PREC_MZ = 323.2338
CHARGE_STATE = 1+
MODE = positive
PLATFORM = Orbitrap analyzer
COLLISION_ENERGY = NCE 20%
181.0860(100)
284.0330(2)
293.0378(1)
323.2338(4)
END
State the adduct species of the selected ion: [M+H]+
Which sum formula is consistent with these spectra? C18H30N2O3
Output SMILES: CCC(C)N1CCN(Cc2cc(OC)c(OC)c(OC)c2)CC1
